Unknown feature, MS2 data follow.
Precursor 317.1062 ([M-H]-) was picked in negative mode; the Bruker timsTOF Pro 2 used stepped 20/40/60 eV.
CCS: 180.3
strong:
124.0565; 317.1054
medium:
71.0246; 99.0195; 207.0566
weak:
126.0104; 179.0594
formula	C15H15FN4O3
smiles	Cc1cc(F)ccc1NC(=O)C(=O)NCc1nc(C2CC2)no1
